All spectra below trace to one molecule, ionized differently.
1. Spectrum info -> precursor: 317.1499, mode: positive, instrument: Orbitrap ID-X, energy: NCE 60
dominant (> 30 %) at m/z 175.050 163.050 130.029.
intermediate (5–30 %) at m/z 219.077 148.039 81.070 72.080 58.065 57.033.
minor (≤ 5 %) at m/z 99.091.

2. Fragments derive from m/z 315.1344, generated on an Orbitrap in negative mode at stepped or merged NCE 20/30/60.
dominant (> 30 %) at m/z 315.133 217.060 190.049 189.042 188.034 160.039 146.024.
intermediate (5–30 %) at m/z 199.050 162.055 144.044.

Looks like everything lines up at 316.1426 from 317.1499 as [M+H]+; 316.1417 from 315.1344 as [M-H]- neutral.
What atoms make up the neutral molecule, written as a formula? C17H20N2O4. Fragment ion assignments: from the [M-H]- precursor, 217.060 C11H9N2O3-, 189.042 C10H7NO3-, 188.034 C10H6NO3-, 160.039 C9H6NO2-, 146.024 C8H4NO2-. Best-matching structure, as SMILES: O=c1[nH]n(CC2COC3(CCCCC3)O2)c(=O)c2ccccc12.
